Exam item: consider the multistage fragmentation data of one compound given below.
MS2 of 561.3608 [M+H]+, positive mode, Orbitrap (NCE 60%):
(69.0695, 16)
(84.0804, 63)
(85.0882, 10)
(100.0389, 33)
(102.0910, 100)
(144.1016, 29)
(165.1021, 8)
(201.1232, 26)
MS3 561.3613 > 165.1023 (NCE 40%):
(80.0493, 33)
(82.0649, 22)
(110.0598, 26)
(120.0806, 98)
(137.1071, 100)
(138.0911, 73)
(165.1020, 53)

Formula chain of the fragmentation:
C25H49N6O8+ -(C16H36N4O7)-> C9H13N2O+
{"formula": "C25H48N6O8", "np_class": "Fatty acids; Fatty amides", "smiles": "C(C)(=O)N(O)CCCCCNC(=O)CCC(=O)N(O)CCCCCNC(=O)CCC(=O)N(O)CCCCCN", "name": "deferoxamine", "reported_from": "Streptomyces coelicolor, Streptomyces albidoflavus, Streptomyces pilosus and 10 more"}
